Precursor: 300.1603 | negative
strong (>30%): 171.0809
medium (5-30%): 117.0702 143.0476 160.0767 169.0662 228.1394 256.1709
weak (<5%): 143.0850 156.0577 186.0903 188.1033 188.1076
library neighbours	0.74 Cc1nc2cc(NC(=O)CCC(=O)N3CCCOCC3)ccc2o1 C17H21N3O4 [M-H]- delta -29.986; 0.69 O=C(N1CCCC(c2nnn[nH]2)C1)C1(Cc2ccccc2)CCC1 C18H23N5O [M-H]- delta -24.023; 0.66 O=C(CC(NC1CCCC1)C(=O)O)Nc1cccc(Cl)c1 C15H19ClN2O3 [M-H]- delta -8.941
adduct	[M-H]-
formula	C18H23NO3
neutral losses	CO2 (carbon dioxide) to 256.1709
name	1-(1-benzylcyclobutanecarbonyl)-3-methylpyrrolidine-3-carboxylic acid
smiles	CC1(C(=O)O)CCN(C(=O)C2(Cc3ccccc3)CCC2)C1
instrument	Bruker timsTOF Pro 2
collision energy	40 eV
ccs	186.9
